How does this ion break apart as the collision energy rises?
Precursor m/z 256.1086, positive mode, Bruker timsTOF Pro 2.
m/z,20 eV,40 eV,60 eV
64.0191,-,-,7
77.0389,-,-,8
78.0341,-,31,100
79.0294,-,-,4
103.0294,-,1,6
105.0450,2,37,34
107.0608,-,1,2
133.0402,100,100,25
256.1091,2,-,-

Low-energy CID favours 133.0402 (C7H5N2O+), whereas high-energy CID favours 78.0341 (C5H4N+).
{"adduct": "[M+H]+", "formula": "C14H13N3O2", "smiles": "c1(C(=O)Nc2c(C)cccc2O)cc(C#N)cn1C"}
